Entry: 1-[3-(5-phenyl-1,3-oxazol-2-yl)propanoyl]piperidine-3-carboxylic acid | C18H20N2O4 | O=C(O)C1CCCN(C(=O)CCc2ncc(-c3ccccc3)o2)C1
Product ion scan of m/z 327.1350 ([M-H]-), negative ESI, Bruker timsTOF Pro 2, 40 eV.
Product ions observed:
MEDIUM	77.039 [C6H5-] 82.030 [C4H4NO-] 144.046 [C9H6NO-] 150.092 [C9H12NO-] 215.083 [C12H11N2O2-]
STRONG	128.072 [C6H10NO2-] 154.066 [C11H8N-] 172.077 [C11H10NO-]
CCS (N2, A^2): 177.4
